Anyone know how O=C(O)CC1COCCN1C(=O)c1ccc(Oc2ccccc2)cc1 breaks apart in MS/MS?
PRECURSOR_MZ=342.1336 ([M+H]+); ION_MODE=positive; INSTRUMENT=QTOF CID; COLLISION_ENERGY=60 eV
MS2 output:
x=77.040, ab=3, ion=C6H5+
x=115.055, ab=60
x=121.029, ab=2, ion=C7H5O2+
x=141.071, ab=100, ion=C11H9+
x=168.058, ab=6, ion=C12H8O+
x=169.065, ab=5, ion=C12H9O+
x=197.061, ab=36, ion=C13H9O2+
Collision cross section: 183.6
